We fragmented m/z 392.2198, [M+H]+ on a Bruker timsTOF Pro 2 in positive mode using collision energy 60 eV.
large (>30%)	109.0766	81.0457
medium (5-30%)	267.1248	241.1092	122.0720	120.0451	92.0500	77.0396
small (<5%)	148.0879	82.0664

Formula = C21H25N7O
Smiles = c1cc(N2CCN(Cc3nccn3CC)CC2)nnc1C(=O)Nc1ccccc1
Name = 6-{4-[(1-ethyl-1H-imidazol-2-yl)methyl]piperazin-1-yl}-N-phenylpyridazine-3-carboxamide
